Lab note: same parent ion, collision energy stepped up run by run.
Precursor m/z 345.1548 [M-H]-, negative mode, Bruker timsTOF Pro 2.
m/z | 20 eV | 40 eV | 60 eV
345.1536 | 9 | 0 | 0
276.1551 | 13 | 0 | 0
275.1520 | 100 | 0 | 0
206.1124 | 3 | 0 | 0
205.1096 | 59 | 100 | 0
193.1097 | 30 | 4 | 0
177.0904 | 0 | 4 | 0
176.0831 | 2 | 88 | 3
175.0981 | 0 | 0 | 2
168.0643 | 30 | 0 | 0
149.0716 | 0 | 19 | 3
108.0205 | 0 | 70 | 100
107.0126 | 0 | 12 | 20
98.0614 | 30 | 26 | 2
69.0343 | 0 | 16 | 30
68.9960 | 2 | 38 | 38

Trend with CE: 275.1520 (C14H19N4O2-) dominant early, 108.0205 (C4H2N3O-) dominant late.
1. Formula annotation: C15H21F3N4O2
2. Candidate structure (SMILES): CC(C1CC1)n1cc(NC(=O)N2CCC(O)(C(F)(F)F)CC2)cn1
